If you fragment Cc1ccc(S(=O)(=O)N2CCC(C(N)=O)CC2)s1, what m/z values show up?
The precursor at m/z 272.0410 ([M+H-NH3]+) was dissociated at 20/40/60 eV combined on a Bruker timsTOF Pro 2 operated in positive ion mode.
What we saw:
160.973[100]; 113.006[45]; 82.065[37]; 272.041[29]; 190.001[21];
85.011[20]; 244.046[19]; 97.011[17]
Collision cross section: 152.4
